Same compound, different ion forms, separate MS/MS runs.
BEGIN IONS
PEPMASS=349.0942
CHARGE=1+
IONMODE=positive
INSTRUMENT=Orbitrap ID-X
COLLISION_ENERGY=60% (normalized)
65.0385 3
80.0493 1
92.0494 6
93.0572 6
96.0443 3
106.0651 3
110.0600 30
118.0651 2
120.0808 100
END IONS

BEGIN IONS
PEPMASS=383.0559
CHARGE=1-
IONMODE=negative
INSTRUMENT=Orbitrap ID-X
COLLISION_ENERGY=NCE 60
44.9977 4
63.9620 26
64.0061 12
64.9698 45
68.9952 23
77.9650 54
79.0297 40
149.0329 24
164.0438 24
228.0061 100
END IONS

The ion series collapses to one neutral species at 348.0869 from 349.0942 as [M+H]+; 348.0865 from 383.0559 as [M+Cl]-.
Molecular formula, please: C13H15F3N4O2S
Product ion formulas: from the [M+H]+ precursor, 120.0808 C8H10N+; 106.0651 C7H8N+; 92.0494 C6H6N+
Output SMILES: Cn1nc(C(F)(F)F)cc1S(=O)(=O)NCCCc1ccccn1
